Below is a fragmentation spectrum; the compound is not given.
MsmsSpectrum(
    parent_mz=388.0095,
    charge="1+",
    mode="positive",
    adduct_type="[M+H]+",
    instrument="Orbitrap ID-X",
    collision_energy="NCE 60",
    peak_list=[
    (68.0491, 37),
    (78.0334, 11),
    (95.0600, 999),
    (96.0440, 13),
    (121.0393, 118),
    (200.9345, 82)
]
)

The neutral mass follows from [M+H]+ as 388.0095 - 1.0073 = 387.0022 Da.
Allowing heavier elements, C17H11BrFN3O2 fits at +0.9 ppm (RDBE 13).
With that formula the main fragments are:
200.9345 C7H3BrFO+, loss of C10H9N3O
121.0393 C6H5N2O+, loss of C11H7BrFNO
95.0600 C5H7N2+, loss of C12H5BrFNO2
68.0491 C4H6N+, loss of C13H6BrFN2O2
Parts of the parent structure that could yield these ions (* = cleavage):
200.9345 *C(=O)c1c(F)cccc1Br
121.0393 *C(=O)Nc1cccnc1
95.0600 *Nc1cccnc1
68.0491 *c1c[nH]c(*)c1
Top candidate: ERK5-IN-2, C17H11BrFN3O2, SMILES O=C(Nc1cccnc1)c1cc(C(=O)c2c(F)cccc2Br)c[nH]1
Which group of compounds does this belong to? Carbonyl compounds
